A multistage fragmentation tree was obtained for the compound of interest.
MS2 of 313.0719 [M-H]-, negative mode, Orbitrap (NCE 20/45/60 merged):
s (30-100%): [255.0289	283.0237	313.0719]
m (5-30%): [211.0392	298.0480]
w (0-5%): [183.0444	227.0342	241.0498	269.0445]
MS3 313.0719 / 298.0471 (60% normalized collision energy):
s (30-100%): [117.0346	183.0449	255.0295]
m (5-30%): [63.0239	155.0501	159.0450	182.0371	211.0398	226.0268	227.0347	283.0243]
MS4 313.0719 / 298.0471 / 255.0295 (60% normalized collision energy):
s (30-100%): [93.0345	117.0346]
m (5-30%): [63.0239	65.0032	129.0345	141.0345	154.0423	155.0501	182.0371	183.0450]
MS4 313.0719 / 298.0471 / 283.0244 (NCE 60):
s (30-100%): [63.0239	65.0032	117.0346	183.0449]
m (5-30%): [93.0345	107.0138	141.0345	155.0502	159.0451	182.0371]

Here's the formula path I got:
C17H13O6-, minus CH3 gives C16H10O6-, minus C2H3O gives C14H7O5-
C17H13O6-, minus CH3 gives C16H10O6-, minus CH3 gives C15H7O6-
1. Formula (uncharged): C17H14O6
2. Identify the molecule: Ermanin
3. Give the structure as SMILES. COc1ccc(-c2oc3cc(O)cc(O)c3c(=O)c2OC)cc1
